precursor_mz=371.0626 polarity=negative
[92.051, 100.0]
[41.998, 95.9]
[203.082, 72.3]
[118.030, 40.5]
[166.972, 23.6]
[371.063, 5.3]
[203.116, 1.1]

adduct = [M-H]-
formula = C19H17ClN2O2S
fragments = 203.082 C11H11N2O2-, 166.972 C8H4ClS-, 118.030 C7H4NO-, 92.051 C6H6N-, 41.998 CNO-
diagnostic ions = 41.998 = cyanate
smiles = CC(C)NC(=O)c1cccc(NC(=O)c2sc3ccccc3c2Cl)c1
instrument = Orbitrap ID-X, MSn scans merged into one pseudo-MS2
collision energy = NCE 15/20/40/60 merged
